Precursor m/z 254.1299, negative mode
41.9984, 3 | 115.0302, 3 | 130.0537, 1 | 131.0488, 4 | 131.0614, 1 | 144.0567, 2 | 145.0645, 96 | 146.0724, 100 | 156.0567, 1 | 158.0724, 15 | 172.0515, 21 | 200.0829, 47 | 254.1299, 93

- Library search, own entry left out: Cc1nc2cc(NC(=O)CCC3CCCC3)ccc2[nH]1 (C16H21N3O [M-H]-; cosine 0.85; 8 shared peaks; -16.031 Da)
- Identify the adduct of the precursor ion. [M-H]-
- Neutral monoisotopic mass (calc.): 255.1372
- Possible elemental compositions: C15H17N3O (+0.1 ppm), C7H19ClFN7 (-1.1 ppm), C7H21N5O3S (+2.6 ppm), C12H18FN3O2 (-4.4 ppm)
- Formula: C15H17N3O
- Fragment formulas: 200.0829 C11H10N3O-; 146.0724 C8H8N3-; 145.0645 C8H7N3-
- Can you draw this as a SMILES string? Cc1nc2ccc(NC(=O)C3CC4CC4C3)cc2[nH]1
- Instrument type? Orbitrap ID-X, MSn scans merged into one pseudo-MS2
- Collision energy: NCE 20/40/45/60 merged
